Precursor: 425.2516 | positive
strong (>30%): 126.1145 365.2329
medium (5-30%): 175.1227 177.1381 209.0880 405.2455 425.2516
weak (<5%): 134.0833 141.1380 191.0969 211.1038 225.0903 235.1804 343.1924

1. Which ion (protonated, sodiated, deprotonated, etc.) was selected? [M+H]+
2. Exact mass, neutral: 424.2450
3. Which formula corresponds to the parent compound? C22H31F3N4O
4. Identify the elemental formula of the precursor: C22H32F3N4O+
5. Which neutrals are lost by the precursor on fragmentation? FH (hydrogen fluoride) to 405.2455
6. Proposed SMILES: CC(C)N1CCN(CC#CCOC2CCN(c3ccc(C(F)(F)F)nc3)CC2)CC1
7. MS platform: Orbitrap ID-X
8. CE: NCE 30%
